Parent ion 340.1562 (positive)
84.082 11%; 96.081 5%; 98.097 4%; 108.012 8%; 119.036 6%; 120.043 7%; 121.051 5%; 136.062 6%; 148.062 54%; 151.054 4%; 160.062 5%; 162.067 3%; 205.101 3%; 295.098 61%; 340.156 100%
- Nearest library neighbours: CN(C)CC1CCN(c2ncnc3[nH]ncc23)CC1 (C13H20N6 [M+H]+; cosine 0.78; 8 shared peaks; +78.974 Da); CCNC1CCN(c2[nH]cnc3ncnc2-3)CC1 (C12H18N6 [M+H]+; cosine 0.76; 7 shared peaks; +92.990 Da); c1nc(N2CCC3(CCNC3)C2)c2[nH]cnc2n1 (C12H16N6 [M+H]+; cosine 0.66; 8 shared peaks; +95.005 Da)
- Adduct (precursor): [M+H]+
- Formulas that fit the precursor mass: C13H21N7O2S (+3.5 ppm), C17H23ClFN3O (-7.2 ppm), C15H21F4NO3 (+9.3 ppm), C15H30ClNOS2 (+9.4 ppm), C13H23F6NS (+10.0 ppm); 44 CHNOPSFCl formulas within 10 ppm
- Empirical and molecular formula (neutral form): C13H21N7O2S
- Structure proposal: CN(C)S(=O)(=O)N1CCCCC1CNc1ncnc2nc[nH]c12
- Which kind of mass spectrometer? Bruker timsTOF Pro 2
- CE: 20/40/60 eV combined
